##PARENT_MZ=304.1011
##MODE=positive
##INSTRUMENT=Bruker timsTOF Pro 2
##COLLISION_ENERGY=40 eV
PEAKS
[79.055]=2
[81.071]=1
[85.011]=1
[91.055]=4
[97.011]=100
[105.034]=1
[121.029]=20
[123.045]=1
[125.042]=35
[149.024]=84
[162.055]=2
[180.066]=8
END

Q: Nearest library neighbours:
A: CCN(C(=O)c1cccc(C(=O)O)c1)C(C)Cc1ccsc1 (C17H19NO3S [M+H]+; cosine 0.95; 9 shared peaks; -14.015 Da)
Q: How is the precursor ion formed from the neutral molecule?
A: [M+H]+
Q: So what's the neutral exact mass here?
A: 303.0929
Q: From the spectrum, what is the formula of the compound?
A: C16H17NO3S
Q: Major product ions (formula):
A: 149.024 C8H5O3+, 125.042 C7H9S+, 97.011 C5H5S+
Q: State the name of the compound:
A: 3-{methyl[1-(thiophen-3-yl)propan-2-yl]carbamoyl}benzoic acid
Q: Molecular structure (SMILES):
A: C(C)(Cc1ccsc1)N(C)C(=O)c1cccc(C(=O)O)c1
